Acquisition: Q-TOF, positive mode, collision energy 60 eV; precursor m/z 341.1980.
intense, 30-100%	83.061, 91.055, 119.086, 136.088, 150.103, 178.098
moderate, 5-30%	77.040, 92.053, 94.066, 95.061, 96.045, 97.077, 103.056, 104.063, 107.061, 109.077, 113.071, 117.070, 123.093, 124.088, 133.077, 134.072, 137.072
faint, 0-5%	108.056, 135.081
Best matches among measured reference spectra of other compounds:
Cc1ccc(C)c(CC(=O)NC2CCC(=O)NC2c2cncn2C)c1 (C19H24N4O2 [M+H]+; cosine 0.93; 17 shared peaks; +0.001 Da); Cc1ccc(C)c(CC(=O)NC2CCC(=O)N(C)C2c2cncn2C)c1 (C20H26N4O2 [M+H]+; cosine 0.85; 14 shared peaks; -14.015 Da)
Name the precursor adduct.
[M+H]+
Possible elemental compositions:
C19H24N4O2 (+2.3 ppm), C11H28N6O4S (+4.3 ppm), C12H29FN6S2 (+8.3 ppm); 37 CHNOPSFCl formulas within 10 ppm
State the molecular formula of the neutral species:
C19H24N4O2
DBE:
10
Can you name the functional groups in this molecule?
amide; lactam; benzene ring; imidazole
Q: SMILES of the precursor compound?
CCc1ccc(CC(=O)NC2CCC(=O)NC2c2cncn2C)cc1
Best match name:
2-(4-ethylphenyl)-N-[(2R,3R)-2-(1-methyl-1H-imidazol-5-yl)-6-oxopiperidin-3-yl]acetamide
